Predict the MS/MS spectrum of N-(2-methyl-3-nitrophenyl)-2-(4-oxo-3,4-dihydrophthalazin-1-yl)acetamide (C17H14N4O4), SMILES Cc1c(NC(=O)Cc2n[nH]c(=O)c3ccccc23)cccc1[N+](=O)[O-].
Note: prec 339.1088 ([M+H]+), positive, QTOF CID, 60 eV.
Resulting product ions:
low abundance (up to 5%): 104.0517 [C7H6N+],130.0418. less abundant (5 to 30%): 102.0471,131.0505 [C9H7O+],131.0610 [C8H7N2+],159.0562 [C9H7N2O+]. abundant (over 30%): 77.0387 [C6H5+],103.0549.
